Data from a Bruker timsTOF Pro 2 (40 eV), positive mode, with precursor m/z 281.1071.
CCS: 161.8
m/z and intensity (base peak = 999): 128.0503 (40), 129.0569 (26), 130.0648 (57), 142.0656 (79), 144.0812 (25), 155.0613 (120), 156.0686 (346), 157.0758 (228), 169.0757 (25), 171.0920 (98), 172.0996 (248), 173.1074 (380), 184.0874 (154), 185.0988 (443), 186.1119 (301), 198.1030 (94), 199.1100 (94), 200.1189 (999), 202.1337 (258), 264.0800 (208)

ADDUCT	[M+H]+
FORMULA	C12H16N4O2S
NAME	N-{[2-(dimethylamino)quinolin-4-yl]methyl}aminosulfonamide
SMILES	CN(C)c1cc(CNS(N)(=O)=O)c2ccccc2n1
